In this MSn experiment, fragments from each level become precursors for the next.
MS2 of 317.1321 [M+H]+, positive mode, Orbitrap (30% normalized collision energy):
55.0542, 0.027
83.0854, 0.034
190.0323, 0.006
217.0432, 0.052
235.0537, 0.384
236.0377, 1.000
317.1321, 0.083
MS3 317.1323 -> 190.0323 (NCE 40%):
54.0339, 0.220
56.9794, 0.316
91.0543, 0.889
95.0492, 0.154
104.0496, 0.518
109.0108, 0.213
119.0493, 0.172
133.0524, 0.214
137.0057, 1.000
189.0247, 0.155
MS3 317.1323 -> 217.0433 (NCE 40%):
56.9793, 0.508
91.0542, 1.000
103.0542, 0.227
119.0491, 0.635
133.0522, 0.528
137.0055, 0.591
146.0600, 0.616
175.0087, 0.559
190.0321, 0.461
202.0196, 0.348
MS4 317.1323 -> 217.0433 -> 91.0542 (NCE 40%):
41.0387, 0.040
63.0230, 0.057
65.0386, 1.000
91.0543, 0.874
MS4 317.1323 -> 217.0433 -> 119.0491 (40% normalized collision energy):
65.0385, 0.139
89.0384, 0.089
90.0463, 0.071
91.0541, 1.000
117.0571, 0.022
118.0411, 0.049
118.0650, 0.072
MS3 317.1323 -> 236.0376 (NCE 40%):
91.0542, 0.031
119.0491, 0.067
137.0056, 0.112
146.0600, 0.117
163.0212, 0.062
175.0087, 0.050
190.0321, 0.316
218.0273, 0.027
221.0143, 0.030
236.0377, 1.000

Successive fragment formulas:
C17H21N2O2S+ -(C7H13NO)-> C10H8NOS+
C17H21N2O2S+ -(C6H12O)-> C11H9N2OS+ -(C4H2N2OS)-> C7H7+
FORMULA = C17H20N2O2S
SMILES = COc1ccccc1-c1nc(C(=O)NC2CCCCC2)cs1
NAME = N-cyclohexyl-2-(2-methoxyphenyl)-1,3-thiazole-4-carboxamide
